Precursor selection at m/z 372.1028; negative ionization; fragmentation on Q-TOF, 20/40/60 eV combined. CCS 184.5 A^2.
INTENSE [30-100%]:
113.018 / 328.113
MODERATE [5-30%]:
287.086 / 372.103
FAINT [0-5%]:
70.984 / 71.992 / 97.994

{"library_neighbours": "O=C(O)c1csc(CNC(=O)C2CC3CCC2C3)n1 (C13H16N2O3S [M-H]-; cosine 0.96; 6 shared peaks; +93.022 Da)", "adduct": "[M-H]-", "formula": "C18H19N3O4S", "precursor_ion": "C18H18N3O4S-", "fragments": "328.113 C17H18N3O2S-, 113.018 C4H5N2S-", "smiles": "O=C(NCc1nc(C(=O)O)cs1)C1CC(=O)N(C(C)c2ccccc2)C1", "name": "2-({[5-oxo-1-(1-phenylethyl)pyrrolidin-3-yl]formamido}methyl)-1,3-thiazole-4-carboxylic acid"}
